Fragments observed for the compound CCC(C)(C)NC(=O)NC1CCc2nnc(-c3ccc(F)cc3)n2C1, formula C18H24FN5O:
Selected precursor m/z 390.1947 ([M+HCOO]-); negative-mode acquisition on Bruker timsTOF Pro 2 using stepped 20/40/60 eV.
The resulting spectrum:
#1 MZ 175.055 INT 17
#2 MZ 176.062 INT 8 = C9H7FN3-
#3 MZ 188.063 INT 5 = C10H7FN3-
#4 MZ 190.078 INT 3 = C10H9FN3-
#5 MZ 214.078 INT 3 = C12H9FN3-
#6 MZ 231.105 INT 100 = C12H12FN4-
#7 MZ 344.189 INT 91 = C18H23FN5O-
#8 MZ 390.194 INT 10
Collision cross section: 196.8
